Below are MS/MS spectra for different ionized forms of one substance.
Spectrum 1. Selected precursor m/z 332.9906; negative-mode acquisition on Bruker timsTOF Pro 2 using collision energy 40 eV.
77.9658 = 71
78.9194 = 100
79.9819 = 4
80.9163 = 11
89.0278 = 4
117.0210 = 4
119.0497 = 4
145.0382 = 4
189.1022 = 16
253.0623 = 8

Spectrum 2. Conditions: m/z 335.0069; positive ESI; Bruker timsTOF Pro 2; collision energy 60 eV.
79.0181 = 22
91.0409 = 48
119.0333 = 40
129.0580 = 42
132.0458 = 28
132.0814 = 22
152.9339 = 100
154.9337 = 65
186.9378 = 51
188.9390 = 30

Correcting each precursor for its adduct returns 333.9979 from 332.9906 as [M-H]-; 333.9996 from 335.0069 as [M+H]+.
Which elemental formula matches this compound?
C11H15BrN2O3S
Peak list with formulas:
from the [M-H]- precursor, 253.0623 C11H13N2O3S-; 79.9819 H2NO2S-; 78.9194 Br-; 77.9658 NO2S-
Which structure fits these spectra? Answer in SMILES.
CCN(CC)C(=O)c1ccc(Br)c(S(N)(=O)=O)c1
